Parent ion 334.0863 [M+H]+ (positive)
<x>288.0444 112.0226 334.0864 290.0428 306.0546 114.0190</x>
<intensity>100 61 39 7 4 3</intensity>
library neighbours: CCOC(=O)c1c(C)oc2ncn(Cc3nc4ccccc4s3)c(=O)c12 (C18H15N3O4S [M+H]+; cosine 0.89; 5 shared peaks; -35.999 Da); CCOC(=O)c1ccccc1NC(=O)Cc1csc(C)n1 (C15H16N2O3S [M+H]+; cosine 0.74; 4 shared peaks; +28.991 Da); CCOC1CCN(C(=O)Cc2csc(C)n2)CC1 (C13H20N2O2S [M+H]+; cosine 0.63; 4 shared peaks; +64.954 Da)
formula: C15H15N3O4S
precursor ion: C15H16N3O4S+
fragments: 306.0546 C13H12N3O4S+, 288.0444 C13H10N3O3S+, 112.0226 C5H6NS+
smiles: CCOC(=O)c1c(C)oc2ncn(Cc3nc(C)cs3)c(=O)c12
name: ethyl 6-methyl-3-[(4-methyl-1,3-thiazol-2-yl)methyl]-4-oxo-3H,4H-furo[2,3-d]pyrimidine-5-carboxylate
instrument: Bruker timsTOF Pro 2
collision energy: 20 eV
ccs: 173.1
